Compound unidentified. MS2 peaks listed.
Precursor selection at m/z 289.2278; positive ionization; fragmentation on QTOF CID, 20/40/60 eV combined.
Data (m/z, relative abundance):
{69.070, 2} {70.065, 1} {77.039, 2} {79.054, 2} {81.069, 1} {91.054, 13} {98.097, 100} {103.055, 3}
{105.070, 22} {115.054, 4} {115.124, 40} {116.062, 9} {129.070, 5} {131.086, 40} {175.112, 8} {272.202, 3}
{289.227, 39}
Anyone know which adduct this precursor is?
[M+H]+
Neutral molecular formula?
C18H28N2O
Inferred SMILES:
Cc1ccc(CCCCC(=O)N2CCC(N)CC2C)cc1
